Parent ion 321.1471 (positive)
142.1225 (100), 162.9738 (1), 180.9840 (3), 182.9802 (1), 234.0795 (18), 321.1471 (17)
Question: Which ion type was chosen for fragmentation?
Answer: [M+H]+
Question: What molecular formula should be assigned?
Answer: C16H21ClN4O
Question: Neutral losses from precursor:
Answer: C4H9NO (morpholine) to 234.0795
Question: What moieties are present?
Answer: tertiary amine; benzene ring; morpholine; pyrimidine; aryl chloride
Question: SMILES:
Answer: Clc1ccc2c(NCCCCN3CCOCC3)ncnc2c1
Question: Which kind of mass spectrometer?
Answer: Orbitrap ID-X
Question: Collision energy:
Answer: NCE 20
